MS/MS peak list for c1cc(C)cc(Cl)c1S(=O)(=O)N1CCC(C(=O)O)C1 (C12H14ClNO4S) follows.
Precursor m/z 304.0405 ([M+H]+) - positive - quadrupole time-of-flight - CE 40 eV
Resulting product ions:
tall [>30%]:
125.0160 [C7H6Cl+]
medium [5-30%]:
89.0397 [C7H5+] 99.0004 141.0111 153.0222 188.9780 [C7H6ClO2S+] 206.0741
short [<5%]:
142.0784 170.0972 171.1045
CCS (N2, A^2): 159.2
